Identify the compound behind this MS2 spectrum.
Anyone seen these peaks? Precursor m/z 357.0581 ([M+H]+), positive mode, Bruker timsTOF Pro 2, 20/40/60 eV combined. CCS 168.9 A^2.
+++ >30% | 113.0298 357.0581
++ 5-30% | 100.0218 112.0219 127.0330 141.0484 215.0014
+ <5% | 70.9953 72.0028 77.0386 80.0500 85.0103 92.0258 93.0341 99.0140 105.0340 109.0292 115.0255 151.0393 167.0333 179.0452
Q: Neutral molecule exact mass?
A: 356.0501
Q: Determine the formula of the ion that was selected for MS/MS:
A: C14H17N2O5S2+
Q: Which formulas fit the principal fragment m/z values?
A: 215.0014 C8H7O5S+, 151.0393 C8H7O3+, 141.0484 C6H9N2S+, 127.0330 C5H7N2S+, 113.0298 C5H7NS+, 112.0219 C5H6NS+, 100.0218 C4H6NS+
Q: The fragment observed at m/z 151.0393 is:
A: C8H7O3+
Q: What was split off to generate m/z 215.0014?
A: C6H10N2S
Q: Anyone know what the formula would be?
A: C14H16N2O5S2
Q: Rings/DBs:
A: 8
Q: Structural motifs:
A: carboxylic acid; sulfonamide; benzene ring; thiazole
Q: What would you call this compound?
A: 2-(4-{methyl[(4-methyl-1,3-thiazol-5-yl)methyl]sulfamoyl}phenoxy)acetic acid
Q: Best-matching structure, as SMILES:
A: Cc1ncsc1CN(C)S(=O)(=O)c1ccc(OCC(=O)O)cc1
